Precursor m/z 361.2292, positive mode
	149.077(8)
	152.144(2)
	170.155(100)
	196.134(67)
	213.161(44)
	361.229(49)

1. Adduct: [M+H]+
2. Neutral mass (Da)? 360.2213
3. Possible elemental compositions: C22H33O2P (+0.3 ppm), C21H29FN2O2 (+1.7 ppm), C16H30ClFN6 (+4.1 ppm), C24H28N2O (+4.9 ppm), C26H29F (-9.5 ppm); 31 CHNOPSFCl formulas within 10 ppm
4. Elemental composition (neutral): C21H29FN2O2
5. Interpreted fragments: 213.161 C11H21N2O2+; 196.134 C11H18NO2+; 170.155 C10H20NO+; 149.077 C10H10F+
6. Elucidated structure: O=C(NC1CCCc2c(F)cccc21)N1CCC(C2CCCCO2)CC1
7. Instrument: Bruker timsTOF Pro 2
8. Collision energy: 20 eV
9. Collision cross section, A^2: 191.4
